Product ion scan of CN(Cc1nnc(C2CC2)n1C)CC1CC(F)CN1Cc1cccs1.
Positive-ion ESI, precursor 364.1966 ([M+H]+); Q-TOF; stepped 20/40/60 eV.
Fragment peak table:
# > 30 %
364.197 [C18H27FN5S+],241.118 [C12H18FN2S+],198.075 [C10H13FNS+],97.011 [C5H5S+]
# 5–30 %
221.109,220.091,154.069 [C8H12NS+]
